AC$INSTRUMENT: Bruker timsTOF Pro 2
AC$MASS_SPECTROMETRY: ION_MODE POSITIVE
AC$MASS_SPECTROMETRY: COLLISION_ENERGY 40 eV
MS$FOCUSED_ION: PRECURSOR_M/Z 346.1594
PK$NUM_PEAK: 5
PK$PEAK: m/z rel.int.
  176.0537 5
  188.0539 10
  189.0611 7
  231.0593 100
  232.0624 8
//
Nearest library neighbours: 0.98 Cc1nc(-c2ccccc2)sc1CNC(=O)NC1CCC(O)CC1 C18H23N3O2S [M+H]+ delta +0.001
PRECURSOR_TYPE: [M+H]+
Which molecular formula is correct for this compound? C18H23N3O2S
Can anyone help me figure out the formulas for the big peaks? 231.0593 C12H11N2OS+, 189.0611 C11H11NS+, 188.0539 C11H10NS+, 176.0537 C10H10NS+
Index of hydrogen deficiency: 9
Putative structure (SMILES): Cc1nc(-c2ccccc2)sc1CNC(=O)N1CCCC(CO)C1
Compound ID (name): 3-(hydroxymethyl)-N-[(4-methyl-2-phenyl-1,3-thiazol-5-yl)methyl]piperidine-1-carboxamide
